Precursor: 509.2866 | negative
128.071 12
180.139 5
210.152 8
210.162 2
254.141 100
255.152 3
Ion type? [2M-H]-. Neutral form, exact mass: 255.1471. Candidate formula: C13H21NO4. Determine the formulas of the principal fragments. 254.141 C13H20NO4-; 180.139 C11H18NO-; 128.071 C6H10NO2-. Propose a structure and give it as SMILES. O1CCC(CC(=O)N2CCC(C)(C(=O)O)C2)CC1. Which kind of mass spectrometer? Bruker timsTOF Pro 2. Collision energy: 20/40/60 eV combined. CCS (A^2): 226.1.
